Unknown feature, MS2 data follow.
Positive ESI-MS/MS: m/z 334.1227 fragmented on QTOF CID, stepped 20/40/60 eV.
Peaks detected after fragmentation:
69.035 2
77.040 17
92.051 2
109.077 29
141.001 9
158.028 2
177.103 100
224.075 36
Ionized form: [M+H]+. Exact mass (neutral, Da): 333.1147. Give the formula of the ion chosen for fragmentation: C16H20N3O3S+. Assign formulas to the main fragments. 224.075 C11H14NO2S+, 177.103 C10H13N2O+, 109.077 C6H9N2+. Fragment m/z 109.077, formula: C6H9N2+. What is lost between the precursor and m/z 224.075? C5H6N2O. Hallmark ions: 77.040 = phenyl. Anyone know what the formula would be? C16H19N3O3S. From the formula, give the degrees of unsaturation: 9. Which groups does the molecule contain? sulfonamide, benzene ring. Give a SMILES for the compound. O=S(=O)(NC1(c2noc(C3CC3)n2)CCCC1)c1ccccc1.
